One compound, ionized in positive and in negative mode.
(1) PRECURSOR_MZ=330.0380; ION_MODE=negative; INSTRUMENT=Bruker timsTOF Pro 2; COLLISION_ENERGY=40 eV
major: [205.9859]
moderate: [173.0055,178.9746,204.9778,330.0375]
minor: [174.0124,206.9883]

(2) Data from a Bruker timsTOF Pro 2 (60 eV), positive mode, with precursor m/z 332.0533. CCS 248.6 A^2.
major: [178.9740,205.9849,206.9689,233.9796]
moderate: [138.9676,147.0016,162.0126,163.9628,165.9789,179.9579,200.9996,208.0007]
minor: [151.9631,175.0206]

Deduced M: 331.0453 from 330.0380 as [M-H]-; 331.0460 from 332.0533 as [M+H]+.
Question: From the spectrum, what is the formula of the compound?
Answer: C15H13N3O2S2
Question: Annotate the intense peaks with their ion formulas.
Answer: from the [M-H]- precursor, 205.9859 C8H4N3S2-
Question: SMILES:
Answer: C=CC1OCCC1C(=O)Nc1nc2ccc3scnc3c2s1
